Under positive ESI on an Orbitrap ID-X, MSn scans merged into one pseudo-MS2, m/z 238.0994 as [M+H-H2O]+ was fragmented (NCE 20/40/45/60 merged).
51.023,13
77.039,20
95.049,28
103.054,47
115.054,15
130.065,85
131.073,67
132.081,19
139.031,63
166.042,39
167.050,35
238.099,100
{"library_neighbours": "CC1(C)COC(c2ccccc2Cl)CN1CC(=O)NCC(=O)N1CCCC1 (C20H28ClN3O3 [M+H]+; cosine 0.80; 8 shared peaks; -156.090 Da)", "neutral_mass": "255.1026", "formula": "C13H18ClNO2", "fragments": "139.031 C8H8Cl+, 131.073 C9H9N+, 130.065 C9H8N+", "class": "Organooxygen compounds / Carbonyl compounds", "smiles": "CC(NC(C)(C)CO)C(=O)c1cccc(Cl)c1", "name": "hydroxybupropion"}
